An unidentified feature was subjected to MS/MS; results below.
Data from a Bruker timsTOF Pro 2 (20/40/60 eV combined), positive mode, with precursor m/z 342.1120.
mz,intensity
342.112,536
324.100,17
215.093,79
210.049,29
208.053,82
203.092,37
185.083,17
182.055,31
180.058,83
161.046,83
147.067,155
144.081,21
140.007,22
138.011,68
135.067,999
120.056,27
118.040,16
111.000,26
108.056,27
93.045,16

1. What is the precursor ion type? [M+H]+
2. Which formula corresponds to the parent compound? C17H16ClN5O
3. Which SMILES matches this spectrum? c1cccc(N2CCC(C(=O)Nc3nc4cnccc4[nH]3)C2)c1Cl
